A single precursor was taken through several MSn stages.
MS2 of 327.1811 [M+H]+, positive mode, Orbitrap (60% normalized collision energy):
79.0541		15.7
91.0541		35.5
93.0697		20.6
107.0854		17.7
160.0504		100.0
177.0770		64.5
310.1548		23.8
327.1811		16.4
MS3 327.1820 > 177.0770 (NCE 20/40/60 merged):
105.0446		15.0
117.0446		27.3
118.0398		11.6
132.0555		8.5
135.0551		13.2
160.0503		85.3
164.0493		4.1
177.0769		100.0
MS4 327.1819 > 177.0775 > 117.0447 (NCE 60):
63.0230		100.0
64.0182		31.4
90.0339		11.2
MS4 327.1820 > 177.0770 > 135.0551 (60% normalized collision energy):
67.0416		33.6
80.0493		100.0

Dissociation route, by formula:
C18H23N4O2+ -(C10H14O)-> C8H9N4O+ -(CH4N2O)-> C7H5N2+
C18H23N4O2+ -(C10H14O)-> C8H9N4O+ -(CH2N2)-> C7H7N2O+
Neutral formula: C18H22N4O2
Which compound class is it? Pyrrolopyridines
2D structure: NC(=O)c1cnc2[nH]ccc2c1NC1C2CC3CC1CC(O)(C3)C2
What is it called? Peficitinib
